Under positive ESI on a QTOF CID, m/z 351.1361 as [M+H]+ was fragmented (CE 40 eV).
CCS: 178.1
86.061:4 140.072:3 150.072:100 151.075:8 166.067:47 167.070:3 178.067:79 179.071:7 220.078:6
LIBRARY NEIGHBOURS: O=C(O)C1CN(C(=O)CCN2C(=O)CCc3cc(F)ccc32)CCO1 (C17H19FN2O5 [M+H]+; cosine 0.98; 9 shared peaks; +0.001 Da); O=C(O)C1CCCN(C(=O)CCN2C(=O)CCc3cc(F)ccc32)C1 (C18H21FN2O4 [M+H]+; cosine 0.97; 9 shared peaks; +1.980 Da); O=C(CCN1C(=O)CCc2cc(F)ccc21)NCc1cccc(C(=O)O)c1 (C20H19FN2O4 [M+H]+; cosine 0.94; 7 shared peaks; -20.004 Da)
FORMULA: C17H19FN2O5
PRECURSOR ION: C17H20FN2O5+
FRAGMENTS: 220.078 C12H11FNO2+, 178.067 C10H9FNO+, 166.067 C9H9FNO+, 150.072 C9H9FN+, 86.061 C4H8NO+
RDBE: 9
NAME: 4-[3-(6-fluoro-2-oxo-1,2,3,4-tetrahydroquinolin-1-yl)propanoyl]morpholine-3-carboxylic acid
SMILES: O=C(O)C1COCCN1C(=O)CCN1C(=O)CCc2cc(F)ccc21
